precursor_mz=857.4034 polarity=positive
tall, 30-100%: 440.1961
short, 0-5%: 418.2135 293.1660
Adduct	[2M+Na]+
Neutral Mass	417.2064
Formula	C22H28FN3O4
Fragments	440.1961 C22H28FN3NaO4+
Smiles	COc1ccc(F)cc1C(=O)NC1CN(C(=O)CC2CCNC2=O)CCC12CCC2
Instrument	Bruker timsTOF Pro 2
Collision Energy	60 eV
Ccs	279.9
